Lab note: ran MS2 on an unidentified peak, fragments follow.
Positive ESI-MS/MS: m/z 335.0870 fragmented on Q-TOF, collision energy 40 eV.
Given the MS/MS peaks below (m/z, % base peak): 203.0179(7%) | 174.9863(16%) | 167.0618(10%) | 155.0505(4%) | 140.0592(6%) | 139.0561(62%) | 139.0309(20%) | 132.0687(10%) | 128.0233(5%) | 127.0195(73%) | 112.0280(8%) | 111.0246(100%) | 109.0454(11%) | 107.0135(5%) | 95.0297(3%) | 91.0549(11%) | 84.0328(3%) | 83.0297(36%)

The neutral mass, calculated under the [M+H]+ assumption, is 335.0870 - 1.0073 = 334.0797 Da.
Of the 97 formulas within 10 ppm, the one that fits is C16H15FN2O3S (+2.9 ppm, RDBE 10).
Peak-by-peak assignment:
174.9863 C6H4FO3S+, loss of C10H12N2
139.0561 C8H8FO+, loss of C8H8N2O2S
111.0246 C6H4FO+, loss of C10H12N2O2S
109.0454 C7H6F+, loss of C9H10N2O3S; fluorobenzyl
83.0297 C5H4F+, loss of C11H12N2O3S
Answer: C16H15FN2O3S, CCOc1cc(S(=O)(=O)n2c(C)nc3ccccc32)ccc1F
